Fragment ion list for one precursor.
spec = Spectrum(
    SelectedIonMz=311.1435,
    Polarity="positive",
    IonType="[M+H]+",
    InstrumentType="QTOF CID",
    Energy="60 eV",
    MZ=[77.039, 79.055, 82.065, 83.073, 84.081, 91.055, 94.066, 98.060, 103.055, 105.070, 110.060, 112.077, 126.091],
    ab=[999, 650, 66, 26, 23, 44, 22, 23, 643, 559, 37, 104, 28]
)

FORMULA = C15H22N2O3S
GROUPS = lactam; sulfonamide; benzene ring
SMILES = CCc1ccccc1S(=O)(=O)NCC1CCN(C)C(=O)C1
NAME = 2-ethyl-N-[(1-methyl-2-oxopiperidin-4-yl)methyl]benzene-1-sulfonamide
